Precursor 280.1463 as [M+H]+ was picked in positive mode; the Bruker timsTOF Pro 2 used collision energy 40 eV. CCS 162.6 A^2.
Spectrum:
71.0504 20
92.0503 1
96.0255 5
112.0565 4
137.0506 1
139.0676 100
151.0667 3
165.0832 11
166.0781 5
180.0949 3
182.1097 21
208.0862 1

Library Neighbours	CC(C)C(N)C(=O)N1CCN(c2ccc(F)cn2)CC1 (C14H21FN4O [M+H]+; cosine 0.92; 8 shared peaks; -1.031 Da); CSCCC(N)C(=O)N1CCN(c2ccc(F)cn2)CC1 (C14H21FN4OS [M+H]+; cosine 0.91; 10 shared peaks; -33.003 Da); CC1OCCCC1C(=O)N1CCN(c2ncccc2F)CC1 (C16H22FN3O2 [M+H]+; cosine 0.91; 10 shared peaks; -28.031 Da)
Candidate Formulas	C15H22NO2P (+0.7 ppm), C11H19F2N3O3 (-1.5 ppm), C14H18FN3O2 (+2.6 ppm), C12H23FNO3P (-3.3 ppm), C7H15F2N9O (+8.1 ppm); 14 CHNOPSFCl formulas within 10 ppm
Formula	C14H18FN3O2
Groups	amide; pyridine; piperazine; aryl fluoride
Smiles	O=C(C1CCCO1)N1CCN(c2cccc(F)n2)CC1
Name	1-(6-fluoropyridin-2-yl)-4-(oxolane-2-carbonyl)piperazine
